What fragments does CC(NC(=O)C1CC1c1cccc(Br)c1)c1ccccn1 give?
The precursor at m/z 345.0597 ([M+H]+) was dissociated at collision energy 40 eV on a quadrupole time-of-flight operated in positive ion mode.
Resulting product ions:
# over 30%
106.065, 144.058
# 5 to 30%
116.062, 123.092
# up to 5%
78.034, 115.055
